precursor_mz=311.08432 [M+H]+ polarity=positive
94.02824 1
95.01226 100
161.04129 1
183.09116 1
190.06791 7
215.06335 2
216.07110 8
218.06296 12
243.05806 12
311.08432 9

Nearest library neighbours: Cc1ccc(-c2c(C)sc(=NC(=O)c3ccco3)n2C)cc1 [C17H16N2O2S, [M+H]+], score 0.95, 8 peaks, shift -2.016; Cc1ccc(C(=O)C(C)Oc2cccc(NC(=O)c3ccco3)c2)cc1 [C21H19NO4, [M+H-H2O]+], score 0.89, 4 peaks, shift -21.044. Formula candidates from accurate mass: C15H16FO4P (+0.1 ppm), C7H18ClF2N4O3P (-0.9 ppm), C17H14N2O2S (-1.8 ppm), C11H17Cl2FN4O (+2.3 ppm), C15H8F2N6 (-2.6 ppm); 33 CHNOPSFCl formulas within 5 ppm. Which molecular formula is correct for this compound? C17H14N2O2S. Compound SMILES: Cn1c2c(sc1=NC(=O)c1ccco1)CCc1ccccc1-2. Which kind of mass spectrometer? Orbitrap ID-X. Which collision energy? 45% (normalized).
